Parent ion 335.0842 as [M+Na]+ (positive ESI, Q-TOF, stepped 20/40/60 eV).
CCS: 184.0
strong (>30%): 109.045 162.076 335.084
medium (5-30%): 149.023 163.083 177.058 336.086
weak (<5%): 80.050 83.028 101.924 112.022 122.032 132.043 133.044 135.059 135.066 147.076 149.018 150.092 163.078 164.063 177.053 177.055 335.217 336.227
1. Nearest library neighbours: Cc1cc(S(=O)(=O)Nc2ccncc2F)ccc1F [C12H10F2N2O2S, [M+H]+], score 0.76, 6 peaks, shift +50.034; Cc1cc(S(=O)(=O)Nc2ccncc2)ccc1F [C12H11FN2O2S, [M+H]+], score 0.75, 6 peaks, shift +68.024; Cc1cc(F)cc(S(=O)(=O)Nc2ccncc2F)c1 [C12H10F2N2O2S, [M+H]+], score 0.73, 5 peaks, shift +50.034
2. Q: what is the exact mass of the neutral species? 312.0944
3. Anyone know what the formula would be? C14H17FN2O3S
4. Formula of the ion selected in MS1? C14H17FN2NaO3S+
5. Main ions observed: 163.083 C7H12N2NaO+; 109.045 C7H6F+
6. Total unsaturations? 7
7. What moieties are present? sulfone; benzene ring; aryl fluoride
8. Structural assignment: CC(C)(C)c1nnc(CS(=O)(=O)Cc2ccc(F)cc2)o1
